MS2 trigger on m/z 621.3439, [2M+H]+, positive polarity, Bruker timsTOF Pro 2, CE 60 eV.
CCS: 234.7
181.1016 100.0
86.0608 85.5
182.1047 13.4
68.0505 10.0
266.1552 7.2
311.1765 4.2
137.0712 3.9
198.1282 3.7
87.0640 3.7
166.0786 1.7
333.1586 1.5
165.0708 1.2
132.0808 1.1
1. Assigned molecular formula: C19H22N2O2
2. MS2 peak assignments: 311.1765 C19H23N2O2+; 266.1552 C18H20NO+; 198.1282 C14H16N+; 181.1016 C14H13+; 86.0608 C4H8NO+; 68.0505 C4H6N+
3. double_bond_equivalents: 10
4. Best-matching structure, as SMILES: Cc1cccc(-c2cccc(CNC(=O)C3CC(O)CN3)c2)c1
